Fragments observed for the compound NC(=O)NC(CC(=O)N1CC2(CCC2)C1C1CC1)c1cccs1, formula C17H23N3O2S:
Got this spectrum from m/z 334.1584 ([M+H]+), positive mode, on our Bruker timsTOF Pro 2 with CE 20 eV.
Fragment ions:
93.0709 33 C7H9+
111.0270 39 C6H7S+
121.1022 100 C9H13+
137.0064 26 C7H5OS+
155.0287 48 C6H7N2OS+
166.0335 59 C8H8NOS+
197.0388 32
274.1265 53 C16H20NOS+
CCS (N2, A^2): 180.5
